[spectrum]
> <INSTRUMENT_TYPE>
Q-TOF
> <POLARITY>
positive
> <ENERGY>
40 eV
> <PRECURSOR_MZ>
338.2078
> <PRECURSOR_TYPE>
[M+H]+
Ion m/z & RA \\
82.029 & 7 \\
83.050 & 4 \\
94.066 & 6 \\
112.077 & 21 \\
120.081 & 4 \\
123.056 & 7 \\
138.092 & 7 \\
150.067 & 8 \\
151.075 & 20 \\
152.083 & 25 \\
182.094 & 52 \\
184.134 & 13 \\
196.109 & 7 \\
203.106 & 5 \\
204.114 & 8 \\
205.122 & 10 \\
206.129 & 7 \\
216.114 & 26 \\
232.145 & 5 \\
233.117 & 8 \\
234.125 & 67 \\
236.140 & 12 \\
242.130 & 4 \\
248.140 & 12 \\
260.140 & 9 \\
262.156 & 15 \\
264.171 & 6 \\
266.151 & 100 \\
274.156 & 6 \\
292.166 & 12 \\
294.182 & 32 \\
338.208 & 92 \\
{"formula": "C17H27N3O4", "groups": "alcohol; methoxy; piperidine; pyrimidine", "smiles": "CCOC1CC(O)C12CCN(c1cc(OC)nc(COC)n1)CC2"}
